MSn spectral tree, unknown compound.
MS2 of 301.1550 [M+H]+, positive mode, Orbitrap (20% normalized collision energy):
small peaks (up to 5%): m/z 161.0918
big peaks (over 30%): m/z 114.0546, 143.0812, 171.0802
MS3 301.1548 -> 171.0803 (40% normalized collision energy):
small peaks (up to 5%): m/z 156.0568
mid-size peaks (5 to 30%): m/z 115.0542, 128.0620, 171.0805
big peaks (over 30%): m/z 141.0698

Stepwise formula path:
C17H21N2O3+ -(C5H10N2O2)-> C12H11O+
FORMULA	C17H20N2O3
SMILES	COc1ccc2ccccc2c1CNC(=O)N1CCOCC1
